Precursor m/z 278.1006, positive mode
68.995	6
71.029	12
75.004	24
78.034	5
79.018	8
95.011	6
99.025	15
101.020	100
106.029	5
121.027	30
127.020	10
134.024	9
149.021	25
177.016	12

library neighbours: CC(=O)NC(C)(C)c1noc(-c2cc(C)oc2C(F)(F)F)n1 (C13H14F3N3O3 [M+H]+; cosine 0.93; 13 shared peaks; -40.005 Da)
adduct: [M+H]+
neutral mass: 277.0926
formula: C12H14F3NO3
fragments: 177.016 C7H4F3O2+, 149.021 C6H4F3O+, 121.027 C5H4F3+, 106.029 C6H4NO+, 79.018 C5H3O+, 78.034 C5H4N+, 68.995 CF3+
smiles: Cc1cc(C(=O)NCC2CCCO2)c(C(F)(F)F)o1
name: 5-methyl-N-[(oxolan-2-yl)methyl]-2-(trifluoromethyl)furan-3-carboxamide
instrument: Bruker timsTOF Pro 2
collision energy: 60 eV
ccs: 155.3
